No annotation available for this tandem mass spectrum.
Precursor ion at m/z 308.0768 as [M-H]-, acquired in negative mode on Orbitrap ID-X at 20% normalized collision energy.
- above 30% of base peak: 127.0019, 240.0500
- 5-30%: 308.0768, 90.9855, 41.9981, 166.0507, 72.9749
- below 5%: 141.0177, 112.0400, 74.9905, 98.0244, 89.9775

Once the [M-H]- adduct is accounted for, M = 308.0768 + 1.0073 = 309.0841 Da.
Neutral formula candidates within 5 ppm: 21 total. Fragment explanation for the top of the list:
C9H16ClN5O5 +0.3 ppm, 89%
C8H16FN7OS2 -0.3 ppm, 87%
C12H17F2NO4S -1.8 ppm, 100%
C15H16FNO3S +1.9 ppm, 100%
C10H17ClFN5OS +4.7 ppm, 87%
C15H16FNO3S or C12H17F2NO4S? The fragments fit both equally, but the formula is C15H16FNO3S (+1.9 ppm, RDBE 8).
Reading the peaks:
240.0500 C11H11FNO2S-, loss of C4H4O
166.0507 C8H8NO3-, loss of C7H7FS
141.0177 C7H6FS-, loss of C8H9NO3
127.0019 C6H4FS-, loss of C9H11NO3
72.9749 C2HOS-, loss of C13H14FNO2
41.9981 CNO-, loss of C14H15FO2S; cyanate
In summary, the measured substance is CC(O)(CNC(=O)CSc1ccc(F)cc1)c1ccco1, of composition C15H16FNO3S.
